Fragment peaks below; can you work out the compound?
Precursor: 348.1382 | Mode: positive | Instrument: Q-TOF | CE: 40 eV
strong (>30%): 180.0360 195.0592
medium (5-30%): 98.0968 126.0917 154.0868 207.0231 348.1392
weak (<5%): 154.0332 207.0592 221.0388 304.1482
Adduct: [M+H]+
Precursor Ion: C17H22N3O3S+
Formula: C17H21N3O3S
Smiles: s1c(C)nc2cc(OC)c(NC(=O)CN3CCCCCC3=O)cc12
